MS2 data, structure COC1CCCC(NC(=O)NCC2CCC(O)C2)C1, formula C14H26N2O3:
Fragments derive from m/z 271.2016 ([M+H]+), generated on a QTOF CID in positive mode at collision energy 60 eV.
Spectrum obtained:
113.097 / 5,
98.097 / 47,
81.070 / 100,
80.050 / 4,
79.055 / 66,
77.039 / 18
CCS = 165.8
